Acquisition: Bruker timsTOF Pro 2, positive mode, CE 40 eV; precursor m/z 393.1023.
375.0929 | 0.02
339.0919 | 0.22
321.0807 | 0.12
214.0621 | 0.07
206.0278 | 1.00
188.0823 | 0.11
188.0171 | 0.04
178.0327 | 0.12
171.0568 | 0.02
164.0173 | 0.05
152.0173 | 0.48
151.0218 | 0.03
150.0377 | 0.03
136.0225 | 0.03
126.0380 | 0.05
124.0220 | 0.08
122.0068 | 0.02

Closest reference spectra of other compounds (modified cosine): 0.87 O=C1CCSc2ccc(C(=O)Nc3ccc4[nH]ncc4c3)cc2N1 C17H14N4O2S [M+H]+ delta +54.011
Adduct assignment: [M+H]+
Q: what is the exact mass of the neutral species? 392.0943
So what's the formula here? C20H16N4O3S
What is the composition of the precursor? C20H17N4O3S+
m/z 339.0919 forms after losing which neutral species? C3H2O
Can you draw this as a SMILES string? O=C1CCSc2ccc(C(=O)Nc3cccc(Oc4cnccn4)c3)cc2N1
